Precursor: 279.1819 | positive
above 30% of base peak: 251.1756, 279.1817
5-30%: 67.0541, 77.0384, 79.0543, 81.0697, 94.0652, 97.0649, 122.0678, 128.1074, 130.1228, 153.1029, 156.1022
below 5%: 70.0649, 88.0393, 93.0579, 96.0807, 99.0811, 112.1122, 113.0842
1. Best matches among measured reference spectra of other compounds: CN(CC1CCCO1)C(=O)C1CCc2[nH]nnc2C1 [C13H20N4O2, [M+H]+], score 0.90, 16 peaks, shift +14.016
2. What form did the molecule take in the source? [M+H]+
3. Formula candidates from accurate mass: C14H22N4O2 (+1.2 ppm), C11H23FN4O3 (-2.9 ppm), C13H27ClN2O2 (-5.3 ppm), C13H26O6 (+6.1 ppm); 7 CHNOPSFCl formulas within 10 ppm
4. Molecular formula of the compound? C14H22N4O2
5. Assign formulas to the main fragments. 130.1228 C7H16NO+; 97.0649 C6H9O+; 94.0652 C6H8N+; 81.0697 C6H9+; 79.0543 C6H7+
6. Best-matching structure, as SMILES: CN(CC1CCCCO1)C(=O)C1CCc2[nH]nnc2C1
7. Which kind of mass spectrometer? Bruker timsTOF Pro 2
8. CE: stepped 20/40/60 eV
9. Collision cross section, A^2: 169.8
